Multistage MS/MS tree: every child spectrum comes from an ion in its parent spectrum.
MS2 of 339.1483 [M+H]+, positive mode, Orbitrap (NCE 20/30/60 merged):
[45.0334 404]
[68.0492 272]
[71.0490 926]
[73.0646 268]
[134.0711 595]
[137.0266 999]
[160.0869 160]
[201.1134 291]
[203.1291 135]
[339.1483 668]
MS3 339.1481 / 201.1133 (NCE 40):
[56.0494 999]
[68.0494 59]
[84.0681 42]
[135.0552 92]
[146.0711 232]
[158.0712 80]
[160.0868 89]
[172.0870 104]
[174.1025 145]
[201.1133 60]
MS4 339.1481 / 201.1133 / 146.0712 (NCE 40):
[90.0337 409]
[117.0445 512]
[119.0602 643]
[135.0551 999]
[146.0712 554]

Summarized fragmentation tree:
C15H23N4O3S+, minus C4H10O3S gives C11H13N4+, minus C3H5N gives C8H8N3+
formula	C15H22N4O3S
smiles	S(=O)(=O)(CCCOC)N1CCN(c2nccc(C)c2C#N)CC1
